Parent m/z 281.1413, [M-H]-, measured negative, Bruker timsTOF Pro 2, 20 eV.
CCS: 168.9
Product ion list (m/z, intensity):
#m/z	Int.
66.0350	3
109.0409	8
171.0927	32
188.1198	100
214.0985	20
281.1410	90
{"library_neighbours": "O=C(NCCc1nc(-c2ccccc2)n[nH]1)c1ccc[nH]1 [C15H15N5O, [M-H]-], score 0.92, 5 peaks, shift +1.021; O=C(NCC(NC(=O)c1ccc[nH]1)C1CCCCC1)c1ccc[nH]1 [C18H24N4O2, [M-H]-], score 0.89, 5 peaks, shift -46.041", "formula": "C16H18N4O", "smiles": "CC(C)C(NC(=O)c1ccc[nH]1)c1nc2ccccc2[nH]1"}
